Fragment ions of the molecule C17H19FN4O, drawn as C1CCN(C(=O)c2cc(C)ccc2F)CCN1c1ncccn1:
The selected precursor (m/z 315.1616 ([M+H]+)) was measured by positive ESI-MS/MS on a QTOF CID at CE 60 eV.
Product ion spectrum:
Tall (over 30%): 109.0456, 137.0404 | Medium (5 to 30%): 83.0303 | Short (up to 5%): 89.0394, 108.0566
